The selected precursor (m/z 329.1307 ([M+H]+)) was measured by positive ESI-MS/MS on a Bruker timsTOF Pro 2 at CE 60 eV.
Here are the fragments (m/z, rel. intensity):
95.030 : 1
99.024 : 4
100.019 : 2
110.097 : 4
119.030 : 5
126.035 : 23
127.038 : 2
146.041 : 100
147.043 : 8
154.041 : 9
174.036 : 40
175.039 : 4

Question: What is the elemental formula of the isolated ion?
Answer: C18H18FN2O3+
Question: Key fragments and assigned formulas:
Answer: 174.036 C10H5FNO+, 146.041 C9H5FN+, 110.097 C7H12N+
Question: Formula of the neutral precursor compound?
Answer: C18H17FN2O3
Question: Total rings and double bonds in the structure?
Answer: 11
Question: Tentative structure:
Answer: c1cnc2c(C(=O)N3CC4CCCC4C3C(=O)O)cc(F)cc2c1
